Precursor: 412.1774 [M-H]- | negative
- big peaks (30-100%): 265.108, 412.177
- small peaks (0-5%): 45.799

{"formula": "C24H23N5O2", "precursor_ion": "C24H22N5O2-", "fragments": "265.108 C15H13N4O-", "smiles": "CCc1cccc(NC(=O)N2CCc3nc4cc(-c5ccccc5)[nH]n4c(=O)c3C2)c1", "instrument": "Orbitrap ID-X", "collision_energy": "NCE 20"}
